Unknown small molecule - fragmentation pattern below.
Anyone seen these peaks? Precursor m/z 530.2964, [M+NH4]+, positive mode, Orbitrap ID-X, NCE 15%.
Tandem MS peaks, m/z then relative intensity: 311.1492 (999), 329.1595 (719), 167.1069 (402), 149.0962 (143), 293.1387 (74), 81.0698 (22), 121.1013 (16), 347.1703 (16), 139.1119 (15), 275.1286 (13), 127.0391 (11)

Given [M+NH4]+, one obtains M = 530.2964 - 18.0338 = 512.2626 Da.
The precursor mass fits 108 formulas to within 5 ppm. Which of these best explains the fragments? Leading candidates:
C23H40F3N2O5P -0.2 ppm, 100%
C22H36F4N4O5 +0.8 ppm, 100%
C26H40O10 +0.8 ppm, 99%
C28H37FN4O2S +0.9 ppm, 100%
C20H33FN10O5 +1.2 ppm, 100%
Tied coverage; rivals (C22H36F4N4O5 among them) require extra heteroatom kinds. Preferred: C26H40O10, +0.8 ppm, RDBE 7.
Explaining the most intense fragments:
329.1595 C16H25O7+, loss of C10H19NO3
311.1492 C16H23O6+, loss of C10H21NO4
293.1387 C16H21O5+, loss of C10H23NO5
167.1069 C10H15O2+, loss of C16H29NO8
149.0962 C10H13O+, loss of C16H31NO9
NP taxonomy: Terpenoids; Sesquiterpenoids
Best-documented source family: Myrtaceae
These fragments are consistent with Cuniloside B, C26H40O10 (CC(C)(O)C1CC=C(C(=O)OCC2OC(OC(=O)C3=CCC(C(C)(C)O)CC3)C(O)C(O)C2O)CC1).
